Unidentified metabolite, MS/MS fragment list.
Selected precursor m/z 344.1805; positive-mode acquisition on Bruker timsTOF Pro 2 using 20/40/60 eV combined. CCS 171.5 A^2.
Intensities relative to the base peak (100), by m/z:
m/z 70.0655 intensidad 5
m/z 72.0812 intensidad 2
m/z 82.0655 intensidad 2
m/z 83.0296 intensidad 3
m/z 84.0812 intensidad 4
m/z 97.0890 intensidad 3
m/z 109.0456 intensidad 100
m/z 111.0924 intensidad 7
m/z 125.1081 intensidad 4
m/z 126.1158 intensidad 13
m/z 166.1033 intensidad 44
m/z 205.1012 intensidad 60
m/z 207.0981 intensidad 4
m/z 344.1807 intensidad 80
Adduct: [M+H]+
Formula: C16H26FN3O2S
Name: [(4-fluorophenyl)methyl]({2-[(3S)-4-methanesulfonyl-3-methylpiperazin-1-yl]ethyl})methylamine
Smiles: CC1CN(CCN(C)Cc2ccc(F)cc2)CCN1S(C)(=O)=O
